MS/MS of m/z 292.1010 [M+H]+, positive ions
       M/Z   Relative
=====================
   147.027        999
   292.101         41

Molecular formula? C15H17NO3S. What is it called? 1-[(1-benzothiophen-3-yl)methyl]-3-methoxypyrrolidine-3-carboxylic acid. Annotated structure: c1ccc2scc(CN3CCC(OC)(C(=O)O)C3)c2c1. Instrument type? Bruker timsTOF Pro 2. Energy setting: 20 eV. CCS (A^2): 165.1.
